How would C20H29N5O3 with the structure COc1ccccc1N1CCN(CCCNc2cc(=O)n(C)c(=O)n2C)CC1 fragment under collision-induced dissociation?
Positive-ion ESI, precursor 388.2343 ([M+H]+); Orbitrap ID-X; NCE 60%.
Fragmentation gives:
70.0651 597
82.0651 273
84.0807 92
134.0601 94
139.0867 164
141.0659 106
150.0914 74
162.0914 228
168.0768 159
190.1102 999
196.1082 278
205.1339 276
